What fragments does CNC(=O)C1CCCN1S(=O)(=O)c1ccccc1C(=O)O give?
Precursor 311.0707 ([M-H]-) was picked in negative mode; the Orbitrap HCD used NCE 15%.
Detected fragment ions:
≤ 5 %:
63.9617 [O2S-]
5–30 %:
64.9695 [HO2S-] 141.0005 [C6H5O2S-] 311.0690 [C13H15N2O5S-]
> 30 %:
203.1174 267.0791 [C12H15N2O3S-]
